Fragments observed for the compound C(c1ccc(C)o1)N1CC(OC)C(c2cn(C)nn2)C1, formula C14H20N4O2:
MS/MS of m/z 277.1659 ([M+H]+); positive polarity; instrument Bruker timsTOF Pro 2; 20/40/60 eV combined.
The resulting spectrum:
94.0657: I = 32
95.0498: I = 1000
107.0609: I = 23
108.0686: I = 62
126.0918: I = 27
183.1245: I = 495
